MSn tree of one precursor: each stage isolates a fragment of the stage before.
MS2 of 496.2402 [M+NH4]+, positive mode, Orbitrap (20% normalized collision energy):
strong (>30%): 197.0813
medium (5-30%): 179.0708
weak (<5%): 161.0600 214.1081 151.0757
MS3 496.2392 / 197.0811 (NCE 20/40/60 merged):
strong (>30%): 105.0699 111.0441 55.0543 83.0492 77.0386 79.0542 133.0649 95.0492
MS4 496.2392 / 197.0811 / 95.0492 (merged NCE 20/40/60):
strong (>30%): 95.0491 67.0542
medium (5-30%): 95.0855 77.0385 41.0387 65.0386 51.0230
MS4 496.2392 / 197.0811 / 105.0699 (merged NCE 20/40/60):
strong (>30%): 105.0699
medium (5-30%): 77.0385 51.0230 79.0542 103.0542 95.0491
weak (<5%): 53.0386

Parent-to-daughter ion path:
C21H38NO12+, minus C11H25NO8 gives C10H13O4+, minus C4H6O3 gives C6H7O+
C21H38NO12+, minus C11H25NO8 gives C10H13O4+, minus C2H4O4 gives C8H9+
Question: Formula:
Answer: C21H34O12
Question: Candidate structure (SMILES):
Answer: CC(C)CC(=O)OC1OC=C(COC2OC(CO)C(O)C(O)C2O)C2CC(O)C(O)(CO)C12
Question: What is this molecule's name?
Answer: Kanokoside B
Question: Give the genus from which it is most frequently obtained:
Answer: Viburnum
